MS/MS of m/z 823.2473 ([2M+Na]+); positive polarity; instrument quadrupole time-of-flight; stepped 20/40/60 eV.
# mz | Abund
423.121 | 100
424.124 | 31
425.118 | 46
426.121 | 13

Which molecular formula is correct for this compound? C20H21ClN4O3. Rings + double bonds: 12.
